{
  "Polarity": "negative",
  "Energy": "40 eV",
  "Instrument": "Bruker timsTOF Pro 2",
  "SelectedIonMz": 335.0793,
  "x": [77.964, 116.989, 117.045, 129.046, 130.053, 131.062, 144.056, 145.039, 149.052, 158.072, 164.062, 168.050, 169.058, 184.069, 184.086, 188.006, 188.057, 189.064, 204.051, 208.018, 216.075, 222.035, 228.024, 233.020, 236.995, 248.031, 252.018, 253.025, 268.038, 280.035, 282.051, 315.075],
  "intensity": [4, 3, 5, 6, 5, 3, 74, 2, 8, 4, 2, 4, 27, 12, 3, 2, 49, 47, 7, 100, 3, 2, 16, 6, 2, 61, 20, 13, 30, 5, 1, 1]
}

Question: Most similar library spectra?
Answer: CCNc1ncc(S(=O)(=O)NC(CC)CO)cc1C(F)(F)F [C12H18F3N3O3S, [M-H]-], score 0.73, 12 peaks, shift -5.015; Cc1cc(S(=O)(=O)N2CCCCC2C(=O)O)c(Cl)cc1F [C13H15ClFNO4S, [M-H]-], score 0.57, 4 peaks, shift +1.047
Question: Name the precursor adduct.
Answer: [M-H]-
Question: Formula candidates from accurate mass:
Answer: C12H15F3N4O2S (-0.6 ppm), C15H17N2O5P (-2.8 ppm), C10H21FO9S (-7.3 ppm), C17H15ClF2N2O (+7.4 ppm), C8H15F3N4O7 (-8.1 ppm); 94 CHNOPSFCl formulas within 10 ppm
Question: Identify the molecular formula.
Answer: C12H15F3N4O2S
Question: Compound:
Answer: N-(2-cyano-2-methylethyl)-6-(ethylamino)-5-(trifluoromethyl)pyridine-3-sulfonamide
Question: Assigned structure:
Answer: CCNc1ncc(S(=O)(=O)NCC(C)C#N)cc1C(F)(F)F
